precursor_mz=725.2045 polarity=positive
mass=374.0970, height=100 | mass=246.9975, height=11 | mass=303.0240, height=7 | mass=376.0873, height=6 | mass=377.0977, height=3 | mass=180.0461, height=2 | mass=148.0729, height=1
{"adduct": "[2M+Na]+", "neutral_mass": "351.1075", "formula": "C16H21N3O2S2", "precursor_ion": "C32H42N6NaO4S4+", "groups": "amide; thioether; pyrrolidine; thiophene; pyrimidine", "smiles": "Cc1sc2nc(CSC(C)C(=O)N3CCCC3)[nH]c(=O)c2c1C", "instrument": "Bruker timsTOF Pro 2", "collision_energy": "60 eV", "ccs": "253.7"}
